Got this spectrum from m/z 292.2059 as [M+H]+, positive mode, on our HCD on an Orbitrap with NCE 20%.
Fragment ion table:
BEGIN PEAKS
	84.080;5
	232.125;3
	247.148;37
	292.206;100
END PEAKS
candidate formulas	C21H25N (-0.3 ppm), C11H23F2N7 (+1.1 ppm), C13H29N3O2S (+2.0 ppm), C18H26FNO (-4.2 ppm)
formula	C21H25N
precursor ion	C21H26N+
fragments	247.148 C19H19+; 232.125 C18H16+; 84.080 C5H10N+
name	Melitracen
smiles	CN(C)CCC=C1c2ccccc2C(C)(C)c2ccccc21
